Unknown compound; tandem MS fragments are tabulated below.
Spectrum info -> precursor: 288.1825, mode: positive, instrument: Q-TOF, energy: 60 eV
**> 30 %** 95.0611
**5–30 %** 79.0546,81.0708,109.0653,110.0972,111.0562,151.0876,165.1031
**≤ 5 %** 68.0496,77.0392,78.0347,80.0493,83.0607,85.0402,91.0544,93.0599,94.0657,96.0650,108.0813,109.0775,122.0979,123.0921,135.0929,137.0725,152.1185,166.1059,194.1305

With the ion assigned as [M+H]+, the free molecule has mass 288.1825 - 1.0073 = 287.1752.
Considering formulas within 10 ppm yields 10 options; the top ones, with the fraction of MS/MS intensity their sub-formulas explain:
C12H22FN5O2 -1.8 ppm, 98%
C15H21N5O +2.1 ppm, 97%
C13H26N3O2P -3.6 ppm, 97%
C12H25N5OS -9.6 ppm, 97%
Tie-break: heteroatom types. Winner C15H21N5O (+2.1 ppm, RDBE 8); runner-up C12H22FN5O2 needs more element kinds.
Explained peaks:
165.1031 C9H13N2O+, loss of C6H9N3
151.0876 C8H11N2O+, loss of C7H11N3
111.0562 C5H7N2O+, loss of C10H15N3
110.0972 C7H12N+, loss of C8H10N4O
95.0611 C5H7N2+, loss of C10H15N3O
81.0708 C6H9+, loss of C9H13N5O
79.0546 C6H7+, loss of C9H15N5O
Explained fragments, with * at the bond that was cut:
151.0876 *C1CCCC1(*)c1nnc(C)o1
110.0972 *N1CC2CCCC2(*)C1
95.0611 *Cc1n[nH]cc1C
Formula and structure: C15H21N5O; Cc1nnc(C23CCCC2CN(Cc2n[nH]cc2C)C3)o1
